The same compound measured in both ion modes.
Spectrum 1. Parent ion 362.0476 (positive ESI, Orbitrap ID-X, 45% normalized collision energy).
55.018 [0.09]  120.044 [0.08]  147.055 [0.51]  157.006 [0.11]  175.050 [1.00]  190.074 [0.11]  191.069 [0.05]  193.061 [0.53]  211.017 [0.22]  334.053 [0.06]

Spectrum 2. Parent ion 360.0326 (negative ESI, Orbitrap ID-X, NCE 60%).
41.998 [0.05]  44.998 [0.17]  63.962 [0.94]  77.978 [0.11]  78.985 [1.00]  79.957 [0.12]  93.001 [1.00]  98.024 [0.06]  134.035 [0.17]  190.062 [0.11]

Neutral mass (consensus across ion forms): 361.0403 from 362.0476 as [M+H]+, 361.0399 from 360.0326 as [M-H]-
formula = C12H15N3O6S2
fragments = from the [M-H]- precursor, 93.001 C2H5O2S-; 79.957 O3S-; 78.985 CH3O2S-; 77.978 CH2O2S-; 63.962 O2S-
smiles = O=S(C)(=O)CCNS(=O)(=O)c1ccc(N2C(=O)CCC2=O)nc1
